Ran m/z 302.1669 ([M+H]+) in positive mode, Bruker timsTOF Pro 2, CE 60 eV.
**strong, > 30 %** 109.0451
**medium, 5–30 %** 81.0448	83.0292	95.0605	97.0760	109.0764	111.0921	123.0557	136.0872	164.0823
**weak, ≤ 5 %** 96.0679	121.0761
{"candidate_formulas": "C17H20FN3O (+1.9 ppm), C9H24FN5O3S (+4.1 ppm), C11H22F3N3O3 (-5.7 ppm), C10H17F2N9 (+7.1 ppm); 21 CHNOPSFCl formulas within 10 ppm", "formula": "C17H20FN3O", "groups": "amide; benzene ring; pyrazole; aryl fluoride", "smiles": "Cc1cc(C(=O)N(Cc2ccccc2F)C2CCC2)n(C)n1"}
